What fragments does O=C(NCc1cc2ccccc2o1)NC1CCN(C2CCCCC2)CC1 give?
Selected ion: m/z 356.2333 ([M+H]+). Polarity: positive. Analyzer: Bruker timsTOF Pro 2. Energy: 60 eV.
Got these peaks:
data <- data.frame(mass_to_charge = c(77.040, 83.086, 84.082, 103.055, 105.035, 127.087, 131.050, 166.160),
  rel = c(2, 10, 35, 8, 4, 5, 100, 10))
Ion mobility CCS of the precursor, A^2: 188.9
